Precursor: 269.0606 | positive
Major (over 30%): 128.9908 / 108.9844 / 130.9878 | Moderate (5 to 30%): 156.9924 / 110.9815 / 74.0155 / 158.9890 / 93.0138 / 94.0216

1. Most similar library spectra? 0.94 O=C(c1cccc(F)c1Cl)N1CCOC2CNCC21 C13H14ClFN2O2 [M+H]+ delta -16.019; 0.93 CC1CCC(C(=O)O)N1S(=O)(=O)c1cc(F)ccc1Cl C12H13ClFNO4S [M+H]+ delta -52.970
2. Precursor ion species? [M+H]+
3. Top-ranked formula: C11H10ClFN4O
4. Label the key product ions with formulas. 128.9908 C6H3ClF+, 108.9844 C6H2Cl+, 94.0216 C6H3F+, 93.0138 C6H2F+
5. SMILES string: Cc1nc(NC(=O)c2ccc(F)c(Cl)c2)n(C)n1
6. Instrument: Bruker timsTOF Pro 2
7. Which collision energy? 60 eV
8. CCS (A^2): 157.9
